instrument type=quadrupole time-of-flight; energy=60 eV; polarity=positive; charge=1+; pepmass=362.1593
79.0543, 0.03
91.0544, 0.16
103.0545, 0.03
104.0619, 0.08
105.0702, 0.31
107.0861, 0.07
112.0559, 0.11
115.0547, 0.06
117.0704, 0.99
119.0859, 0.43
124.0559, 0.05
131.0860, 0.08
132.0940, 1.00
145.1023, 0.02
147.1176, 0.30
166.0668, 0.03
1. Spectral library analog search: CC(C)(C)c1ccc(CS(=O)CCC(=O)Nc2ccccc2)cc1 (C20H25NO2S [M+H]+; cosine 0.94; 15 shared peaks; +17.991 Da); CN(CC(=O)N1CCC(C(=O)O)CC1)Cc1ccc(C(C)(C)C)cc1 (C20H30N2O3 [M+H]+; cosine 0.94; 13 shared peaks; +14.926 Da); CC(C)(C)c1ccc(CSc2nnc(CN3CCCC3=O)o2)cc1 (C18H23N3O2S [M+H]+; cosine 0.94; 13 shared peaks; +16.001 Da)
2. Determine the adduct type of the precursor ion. [M+H]+
3. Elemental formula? C20H24FNO2S
4. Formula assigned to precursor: C20H25FNO2S+
5. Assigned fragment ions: 131.0860 C10H11+, 119.0859 C9H11+, 117.0704 C9H9+, 112.0559 C6H7FN+, 91.0544 C7H7+
6. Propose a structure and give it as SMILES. CC(C)(C)c1ccc(CS(=O)CCC(=O)Nc2ccc(F)cc2)cc1
7. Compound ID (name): 3-[(4-tert-butylphenyl)methanesulfinyl]-N-(4-fluorophenyl)propanamide
